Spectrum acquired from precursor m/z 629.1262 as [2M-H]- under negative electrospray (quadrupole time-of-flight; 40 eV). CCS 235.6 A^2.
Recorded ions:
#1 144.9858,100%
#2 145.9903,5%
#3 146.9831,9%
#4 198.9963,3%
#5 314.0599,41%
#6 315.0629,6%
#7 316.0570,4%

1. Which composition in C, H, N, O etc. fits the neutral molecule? C14H15ClFNO4
2. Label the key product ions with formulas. 314.0599 C14H14ClFNO4-, 144.9858 C6H3ClFO-
3. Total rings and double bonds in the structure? 7
4. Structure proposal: CC(Oc1ccc(F)cc1Cl)C(=O)N1CCCC1C(=O)O
